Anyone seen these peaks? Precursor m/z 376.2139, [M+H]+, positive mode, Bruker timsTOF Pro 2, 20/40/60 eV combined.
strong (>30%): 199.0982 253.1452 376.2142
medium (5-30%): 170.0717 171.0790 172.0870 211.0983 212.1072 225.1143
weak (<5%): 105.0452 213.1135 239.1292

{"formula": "C22H25N5O", "smiles": "COc1cccc(NC2CCN(c3cc(C)nc(-c4cccnc4)n3)CC2)c1"}
